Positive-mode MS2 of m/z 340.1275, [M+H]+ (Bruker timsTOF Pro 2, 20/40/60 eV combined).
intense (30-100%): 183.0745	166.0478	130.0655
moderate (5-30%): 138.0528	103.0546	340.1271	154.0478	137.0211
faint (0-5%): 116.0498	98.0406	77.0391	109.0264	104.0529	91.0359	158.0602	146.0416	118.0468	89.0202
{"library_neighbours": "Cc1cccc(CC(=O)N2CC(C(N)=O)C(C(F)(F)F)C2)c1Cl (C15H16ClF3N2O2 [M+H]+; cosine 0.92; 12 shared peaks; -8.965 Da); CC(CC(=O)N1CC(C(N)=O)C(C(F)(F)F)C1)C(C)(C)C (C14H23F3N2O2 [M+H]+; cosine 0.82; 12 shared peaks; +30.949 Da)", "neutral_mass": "339.1195", "formula": "C16H16F3N3O2", "fragments": "183.0745 C6H10F3N2O+; 166.0478 C6H7F3NO+; 154.0478 C5H7F3NO+; 138.0528 C5H7F3N+; 137.0211 C5H4F3O+; 130.0655 C9H8N+; 116.0498 C8H6N+; 103.0546 C8H7+", "diagnostic_ions": "77.0391 = phenyl", "rdbe": "9", "smiles": "C1(C(N)=O)CN(C(=O)CCc2ccc(C#N)cc2)CC1C(F)(F)F"}
